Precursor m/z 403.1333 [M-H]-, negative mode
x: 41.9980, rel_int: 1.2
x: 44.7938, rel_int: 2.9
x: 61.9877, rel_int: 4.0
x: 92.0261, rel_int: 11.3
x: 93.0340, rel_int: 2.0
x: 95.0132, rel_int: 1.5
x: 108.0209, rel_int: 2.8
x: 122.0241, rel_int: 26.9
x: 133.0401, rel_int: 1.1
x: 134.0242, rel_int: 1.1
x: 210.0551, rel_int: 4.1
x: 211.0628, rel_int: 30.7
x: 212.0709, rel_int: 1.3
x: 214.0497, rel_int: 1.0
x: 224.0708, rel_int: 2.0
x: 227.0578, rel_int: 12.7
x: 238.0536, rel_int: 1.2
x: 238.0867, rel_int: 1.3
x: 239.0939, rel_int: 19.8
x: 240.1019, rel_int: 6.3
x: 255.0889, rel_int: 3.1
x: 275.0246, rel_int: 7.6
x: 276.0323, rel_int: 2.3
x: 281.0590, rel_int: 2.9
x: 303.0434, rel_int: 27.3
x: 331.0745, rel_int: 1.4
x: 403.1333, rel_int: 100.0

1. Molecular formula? C20H24N2O5S
2. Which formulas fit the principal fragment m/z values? 303.0434 C14H11N2O4S-; 240.1019 C15H14NO2-; 92.0261 C6H4O-
3. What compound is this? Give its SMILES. CCOc1cccc(C(=O)Nc2ccc(S(=O)(=O)NCC3CCCO3)cc2)c1
4. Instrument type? Orbitrap ID-X
5. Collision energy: merged NCE 20/60
